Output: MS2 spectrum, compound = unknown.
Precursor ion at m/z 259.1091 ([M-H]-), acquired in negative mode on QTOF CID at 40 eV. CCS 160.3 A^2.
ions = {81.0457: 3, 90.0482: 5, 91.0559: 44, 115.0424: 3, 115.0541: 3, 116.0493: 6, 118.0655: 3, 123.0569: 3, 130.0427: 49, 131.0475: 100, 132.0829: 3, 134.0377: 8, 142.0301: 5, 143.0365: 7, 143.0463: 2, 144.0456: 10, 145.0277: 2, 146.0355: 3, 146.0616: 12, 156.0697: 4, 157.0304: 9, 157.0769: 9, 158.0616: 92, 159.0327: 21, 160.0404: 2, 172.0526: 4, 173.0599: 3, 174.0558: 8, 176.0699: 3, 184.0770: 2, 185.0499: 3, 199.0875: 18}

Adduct [M-H]- -> M = 259.1091 + 1.0073 = 260.1164 Da
Mass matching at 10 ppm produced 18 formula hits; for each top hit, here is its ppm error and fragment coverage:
C14H16N2O3 +1.1 ppm, 96%
C9H17ClN6O +4.4 ppm, 63%
C8H17N6O2P +5.1 ppm, 73%
C7H13FN8O2 +7.0 ppm, 75%
C14H16N2O3 (+1.1 ppm, RDBE 8) gives the best fit to the product ions.
Fragment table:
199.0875 C12H11N2O-, loss of C2H4O2
146.0616 C9H8NO-, loss of C5H7NO2
144.0456 C9H6NO-, loss of C5H9NO2
134.0377 C8H6O2-, loss of C6H9N2O
130.0427 C9H6O-, loss of C5H9N2O2
116.0493 C8H6N-, loss of C6H9NO3
91.0559 C7H7-, loss of C7H8N2O3
Fragment-to-structure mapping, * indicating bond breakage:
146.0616 *C(=O)c1ccccc1CN(*)C
144.0456 *C(=O)c1ccccc1CN(*)C
134.0377 *Cc1ccccc1C(=O)O
116.0493 *c1ccccc1CN(*)C
The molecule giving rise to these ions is Cc1noc(C)c1N(C)Cc1ccccc1C(=O)O (C14H16N2O3).
